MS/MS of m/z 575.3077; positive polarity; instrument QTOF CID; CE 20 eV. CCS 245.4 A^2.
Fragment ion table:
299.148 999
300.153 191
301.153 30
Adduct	[2M+Na]+
Formula	C14H20N4O2
Fragments	299.148 C14H20N4NaO2+
